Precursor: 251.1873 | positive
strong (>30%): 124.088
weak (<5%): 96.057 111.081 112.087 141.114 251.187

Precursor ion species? [M+H]+. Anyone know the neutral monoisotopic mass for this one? 250.1794. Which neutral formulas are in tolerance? C13H22N4O (+2.6 ppm), C11H27N2O2P (-4.0 ppm), C12H27ClN2O (-4.7 ppm), C12H26O5 (+8.0 ppm); 5 CHNOPSFCl formulas within 10 ppm. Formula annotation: C13H22N4O. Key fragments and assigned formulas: 141.114 C6H13N4+; 124.088 C6H10N3+. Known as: 3-cyclobutyl-N-[(2-ethyl-5-methyl-2H-1,2,3-triazol-4-yl)methyl]propanamide. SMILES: CCn1nc(C)c(CNC(=O)CCC2CCC2)n1. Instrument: Bruker timsTOF Pro 2. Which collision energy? 20 eV. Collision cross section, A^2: 163.8.
